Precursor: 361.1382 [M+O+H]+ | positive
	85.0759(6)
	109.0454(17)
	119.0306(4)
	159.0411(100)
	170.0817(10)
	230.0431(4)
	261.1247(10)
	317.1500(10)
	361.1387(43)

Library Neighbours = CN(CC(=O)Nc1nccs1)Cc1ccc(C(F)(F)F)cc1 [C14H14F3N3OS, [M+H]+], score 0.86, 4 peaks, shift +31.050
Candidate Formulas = C16H19F3N2O3 (+3.6 ppm), C14H30ClO3PS (+5.3 ppm), C11H22F2N4O4S (+8.8 ppm), C14H19ClF2N6 (+9.4 ppm); 69 CHNOPSFCl formulas within 10 ppm
Formula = C16H19F3N2O3
Precursor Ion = C16H20F3N2O4+
Fragments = 317.1500 C15H20F3N2O2+, 170.0817 C8H12NO3+, 159.0411 C8H6F3+, 109.0454 C7H6F+, 85.0759 C4H9N2+
Groups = carboxylic acid, amide, tertiary amine, benzene ring, piperazine, trifluoromethyl
Smiles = CC(C(=O)O)C(=O)N1CCN(Cc2ccc(C(F)(F)F)cc2)CC1
Instrument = Bruker timsTOF Pro 2
Collision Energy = 20/40/60 eV combined
Ccs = 182.3
